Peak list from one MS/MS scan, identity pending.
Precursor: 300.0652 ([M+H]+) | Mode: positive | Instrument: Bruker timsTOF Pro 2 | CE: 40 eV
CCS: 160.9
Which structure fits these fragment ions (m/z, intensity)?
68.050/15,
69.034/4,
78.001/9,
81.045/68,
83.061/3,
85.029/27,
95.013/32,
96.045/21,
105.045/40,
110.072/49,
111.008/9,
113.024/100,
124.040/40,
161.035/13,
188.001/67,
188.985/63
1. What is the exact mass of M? 299.0576
2. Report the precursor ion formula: C11H14N3O5S+
3. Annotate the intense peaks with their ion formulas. 188.985 C6H5O5S+; 188.001 C6H6NO4S+; 113.024 C5H5O3+; 111.008 C5H3O3+; 110.072 C5H8N3+; 95.013 C5H3O2+; 85.029 C4H5O2+; 81.045 C4H5N2+
4. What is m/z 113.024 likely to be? C5H5O3+
5. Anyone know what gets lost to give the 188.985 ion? C5H9N3
6. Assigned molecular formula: C11H13N3O5S
7. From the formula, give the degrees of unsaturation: 7
8. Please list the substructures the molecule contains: ester, methoxy, sulfonamide, furan, pyrazole
9. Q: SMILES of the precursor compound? COC(=O)c1ccc(S(=O)(=O)N(C)Cc2cn[nH]c2)o1
